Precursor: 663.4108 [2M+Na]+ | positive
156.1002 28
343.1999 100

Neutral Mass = 320.2100
Formula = C18H28N2O3
Fragments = 343.1999 C18H28N2NaO3+, 156.1002 C6H15NNaO2+
Smiles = O=C(NC1CCCc2ccc(C)cc21)N(CC(C)O)C(C)CO
Name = 3-(1-hydroxypropan-2-yl)-3-(2-hydroxypropyl)-1-(7-methyl-1,2,3,4-tetrahydronaphthalen-1-yl)urea
Instrument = Bruker timsTOF Pro 2
Collision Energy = 20/40/60 eV combined
Ccs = 251.1
